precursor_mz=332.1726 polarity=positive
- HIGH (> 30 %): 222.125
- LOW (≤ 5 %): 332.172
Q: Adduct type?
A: [M+H]+
Q: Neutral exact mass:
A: 331.1644
Q: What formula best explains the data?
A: C16H21N5O3
Q: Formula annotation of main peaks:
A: 222.125 C11H16N3O2+
Q: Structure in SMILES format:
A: CC1CN(Cc2nc(C3CC3)no2)CC(c2nc(C3CC3)no2)O1
Q: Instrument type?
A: Bruker timsTOF Pro 2
Q: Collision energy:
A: 20 eV
Q: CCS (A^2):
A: 176.4
